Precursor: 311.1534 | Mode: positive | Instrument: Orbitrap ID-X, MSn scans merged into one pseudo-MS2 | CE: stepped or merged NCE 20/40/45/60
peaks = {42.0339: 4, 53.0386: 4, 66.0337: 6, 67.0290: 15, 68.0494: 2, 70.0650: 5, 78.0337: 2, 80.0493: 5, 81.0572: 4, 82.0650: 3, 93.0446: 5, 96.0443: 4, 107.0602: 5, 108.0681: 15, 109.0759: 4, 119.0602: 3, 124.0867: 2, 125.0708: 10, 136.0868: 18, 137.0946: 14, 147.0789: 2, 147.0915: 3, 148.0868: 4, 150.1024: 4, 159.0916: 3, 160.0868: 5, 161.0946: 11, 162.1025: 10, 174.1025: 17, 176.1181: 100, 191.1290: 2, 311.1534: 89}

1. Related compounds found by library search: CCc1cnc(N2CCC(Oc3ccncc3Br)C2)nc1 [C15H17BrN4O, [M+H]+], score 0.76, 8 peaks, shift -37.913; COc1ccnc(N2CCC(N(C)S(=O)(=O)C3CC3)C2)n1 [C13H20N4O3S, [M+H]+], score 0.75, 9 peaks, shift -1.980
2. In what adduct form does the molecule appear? [M+H]+
3. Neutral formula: C14H22N4O2S
4. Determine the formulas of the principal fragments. 176.1181 C10H14N3+, 174.1025 C10H12N3+, 137.0946 C7H11N3+, 136.0868 C7H10N3+, 108.0681 C6H8N2+
5. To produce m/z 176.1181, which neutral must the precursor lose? C4H9NO2S
6. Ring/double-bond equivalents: 6
7. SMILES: Cc1cc(C)nc(N2CCC(N(C)S(=O)(=O)C3CC3)C2)n1
